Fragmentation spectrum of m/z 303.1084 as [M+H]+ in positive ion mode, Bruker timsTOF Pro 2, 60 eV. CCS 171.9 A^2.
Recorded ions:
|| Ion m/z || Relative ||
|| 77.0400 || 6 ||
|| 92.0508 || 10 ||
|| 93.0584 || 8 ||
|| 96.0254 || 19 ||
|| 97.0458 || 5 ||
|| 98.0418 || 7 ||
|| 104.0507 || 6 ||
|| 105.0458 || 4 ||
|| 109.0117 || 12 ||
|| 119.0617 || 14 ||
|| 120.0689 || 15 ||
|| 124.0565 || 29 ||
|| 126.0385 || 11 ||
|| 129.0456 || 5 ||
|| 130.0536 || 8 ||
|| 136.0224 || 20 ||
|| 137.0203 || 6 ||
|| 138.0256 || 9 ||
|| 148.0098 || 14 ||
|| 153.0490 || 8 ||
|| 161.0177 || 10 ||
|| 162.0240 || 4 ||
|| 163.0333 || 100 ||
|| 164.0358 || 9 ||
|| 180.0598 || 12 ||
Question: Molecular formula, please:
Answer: C15H15FN4S
Question: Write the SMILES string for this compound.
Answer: n1cnc(NC(C)c2cncc(F)c2)c2c(C)c(C)sc12
